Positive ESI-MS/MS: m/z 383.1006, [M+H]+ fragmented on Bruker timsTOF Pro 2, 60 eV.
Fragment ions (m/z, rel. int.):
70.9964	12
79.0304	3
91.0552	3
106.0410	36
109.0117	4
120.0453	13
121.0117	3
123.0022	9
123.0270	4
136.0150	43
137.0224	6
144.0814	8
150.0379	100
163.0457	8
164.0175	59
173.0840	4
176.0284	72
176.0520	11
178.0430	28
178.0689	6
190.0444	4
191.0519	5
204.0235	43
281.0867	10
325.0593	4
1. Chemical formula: C19H18N4OS2
2. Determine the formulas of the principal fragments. 204.0235 C9H6N3OS+; 178.0430 C8H8N3S+; 176.0284 C8H6N3S+; 164.0175 C8H6NOS+; 150.0379 C8H8NS+
3. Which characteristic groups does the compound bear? amide, thioether, benzene ring, thiazole, pyrimidine
4. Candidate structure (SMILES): Cc1ccc2c(c1)SCCCN2C(=O)c1sc(-c2ncccn2)nc1C
5. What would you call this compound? 8-methyl-5-[4-methyl-2-(pyrimidin-2-yl)-1,3-thiazole-5-carbonyl]-2,3,4,5-tetrahydro-1,5-benzothiazepine
